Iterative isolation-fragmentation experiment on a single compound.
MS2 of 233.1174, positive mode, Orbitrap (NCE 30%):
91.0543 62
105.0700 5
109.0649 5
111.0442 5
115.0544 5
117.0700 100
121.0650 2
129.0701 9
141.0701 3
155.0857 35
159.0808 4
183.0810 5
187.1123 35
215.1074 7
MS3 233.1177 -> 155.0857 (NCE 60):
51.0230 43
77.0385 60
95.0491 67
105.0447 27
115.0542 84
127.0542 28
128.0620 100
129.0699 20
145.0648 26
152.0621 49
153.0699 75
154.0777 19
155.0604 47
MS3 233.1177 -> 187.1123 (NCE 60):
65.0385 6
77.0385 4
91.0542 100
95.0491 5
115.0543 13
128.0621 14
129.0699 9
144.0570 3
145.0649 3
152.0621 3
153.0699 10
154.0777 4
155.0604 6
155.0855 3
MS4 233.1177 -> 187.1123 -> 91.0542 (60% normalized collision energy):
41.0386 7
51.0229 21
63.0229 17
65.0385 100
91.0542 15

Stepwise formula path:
C14H17O3+ -(C2H6O3)-> C12H11+
C14H17O3+ -(CH2O2)-> C13H15O+ -(C6H8O)-> C7H7+
adduct	[M+H]+
formula	C14H16O3
smiles	C1(CCc2ccccc2)CC(OC)=CC(=O)O1
name	Dihydrokavain
reported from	Piper methysticum, Piper majusculum
